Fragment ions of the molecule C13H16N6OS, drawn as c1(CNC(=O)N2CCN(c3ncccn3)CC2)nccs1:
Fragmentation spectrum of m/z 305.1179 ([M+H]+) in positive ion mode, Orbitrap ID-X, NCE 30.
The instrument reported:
98.0055 (50, C4H4NS+), 98.0597 (8, C5H8NO+), 116.0161 (14), 122.0709 (41, C6H8N3+), 141.0113 (100, C5H5N2OS+), 149.0819 (8, C7H9N4+), 165.1131 (79, C8H13N4+), 167.0036 (6), 191.0924 (11, C9H11N4O+)
